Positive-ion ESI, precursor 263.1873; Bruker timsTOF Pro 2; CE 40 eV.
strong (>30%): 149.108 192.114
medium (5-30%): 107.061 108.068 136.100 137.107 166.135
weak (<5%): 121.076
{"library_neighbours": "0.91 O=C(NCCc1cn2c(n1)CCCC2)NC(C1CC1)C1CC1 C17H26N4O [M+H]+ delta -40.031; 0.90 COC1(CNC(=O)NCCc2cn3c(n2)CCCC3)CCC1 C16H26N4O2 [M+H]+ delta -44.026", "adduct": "[M+H]+", "neutral_mass": "262.1794", "candidate_formulas": "C14H22N4O (+2.5 ppm), C14H30S2 (+4.3 ppm), C13H27ClN2O (-4.5 ppm), C13H26O5 (+7.6 ppm), C7H19FN10 (+8.4 ppm); 7 CHNOPSFCl formulas within 10 ppm", "formula": "C14H22N4O", "fragments": "192.114 C10H14N3O+; 166.135 C9H16N3+; 149.108 C9H13N2+; 137.107 C8H13N2+; 136.100 C8H12N2+; 108.068 C6H8N2+; 107.061 C6H7N2+", "smiles": "O=C(NCCc1cn2c(n1)CCCC2)NCC1CC1"}
